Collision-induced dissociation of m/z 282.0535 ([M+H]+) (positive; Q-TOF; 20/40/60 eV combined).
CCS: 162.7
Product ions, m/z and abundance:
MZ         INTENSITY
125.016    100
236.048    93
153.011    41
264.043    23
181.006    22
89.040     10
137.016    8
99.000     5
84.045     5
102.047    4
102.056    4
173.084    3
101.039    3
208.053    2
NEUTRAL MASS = 281.0455
NEUTRAL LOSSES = CH2O2 (formic acid (or H2O + CO)) to 236.048
FORMULA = C13H12ClNO4
RDBE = 8
GROUPS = carboxylic acid, amide, benzene ring, aryl chloride
SMILES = C1(NC(=O)C2Cc3cc(Cl)ccc3O2)(C(=O)O)CC1
